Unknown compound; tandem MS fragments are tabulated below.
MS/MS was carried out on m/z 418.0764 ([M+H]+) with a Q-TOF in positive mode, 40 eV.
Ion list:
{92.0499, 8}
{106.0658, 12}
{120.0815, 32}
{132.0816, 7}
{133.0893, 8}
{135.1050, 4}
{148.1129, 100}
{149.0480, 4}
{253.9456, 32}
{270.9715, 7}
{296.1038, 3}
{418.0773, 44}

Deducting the [M+H]+ adduct from the precursor gives 418.0764 - 1.0073 = 417.0691 Da.
The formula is C19H20BrN3O3 (+0.8 ppm, RDBE 11).
Annotated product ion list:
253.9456 C9H5BrNO3+, loss of C10H16N2
148.1129 C10H14N+, loss of C9H7BrN2O3
133.0893 C9H11N+, loss of C10H10BrN2O3
132.0816 C9H10N+, loss of C10H11BrN2O3
120.0815 C8H10N+, loss of C11H11BrN2O3
106.0658 C7H8N+, loss of C12H13BrN2O3
92.0499 C6H6N+, loss of C13H15BrN2O3
Product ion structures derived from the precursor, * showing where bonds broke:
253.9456 *C(=O)c1cc2c(cc1Br)NC(=O)CO2
148.1129 *CC(c1cccnc1)C(C)C
133.0893 *C(c1cccnc1)C(C)C
132.0816 *C(c1cccnc1)C(C)C
The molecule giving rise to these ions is CC(C)C(CNC(=O)c1cc2c(cc1Br)NC(=O)CO2)c1cccnc1 (C19H20BrN3O3).
